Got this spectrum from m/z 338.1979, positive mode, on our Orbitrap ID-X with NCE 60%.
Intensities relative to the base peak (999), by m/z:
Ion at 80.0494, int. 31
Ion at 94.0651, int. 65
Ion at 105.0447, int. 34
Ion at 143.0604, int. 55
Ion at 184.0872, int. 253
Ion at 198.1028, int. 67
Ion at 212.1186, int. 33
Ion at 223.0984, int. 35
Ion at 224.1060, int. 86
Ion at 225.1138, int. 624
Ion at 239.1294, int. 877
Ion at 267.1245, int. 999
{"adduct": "[M+H]+", "formula": "C19H23N5O", "name": "4-METHYL-2-(PYRIDIN-3-YL)-8-[2-(PYRROLIDIN-1-YL)ETHYL]-5H,6H,7H,8H-PYRIDO[2,3-D]PYRIMIDIN-7-ONE", "smiles": "Cc1nc(-c2cccnc2)nc2c1CCC(=O)N2CCN1CCCC1"}
